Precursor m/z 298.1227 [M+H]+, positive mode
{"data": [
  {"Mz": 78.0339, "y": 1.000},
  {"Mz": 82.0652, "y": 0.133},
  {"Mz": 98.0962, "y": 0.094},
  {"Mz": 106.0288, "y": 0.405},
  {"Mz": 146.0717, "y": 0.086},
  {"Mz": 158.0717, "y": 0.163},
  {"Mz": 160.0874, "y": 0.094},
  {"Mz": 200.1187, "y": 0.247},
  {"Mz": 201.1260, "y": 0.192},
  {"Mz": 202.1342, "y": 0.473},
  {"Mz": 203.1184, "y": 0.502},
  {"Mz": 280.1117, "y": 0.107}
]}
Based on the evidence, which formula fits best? C13H19N3O3S
Which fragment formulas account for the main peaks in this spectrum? 203.1184 C12H15N2O+; 202.1342 C12H16N3+; 78.0339 C5H4N+
Substructure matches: amide; sulfonamide; pyridine; piperidine
Structure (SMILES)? C1CCN(C(=O)c2ccccn2)C(CNS(C)(=O)=O)C1
Identity: N-{[1-(pyridine-2-carbonyl)piperidin-2-yl]methyl}methanesulfonamide
Which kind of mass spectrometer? Bruker timsTOF Pro 2
Energy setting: 40 eV
Collision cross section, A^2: 160.8
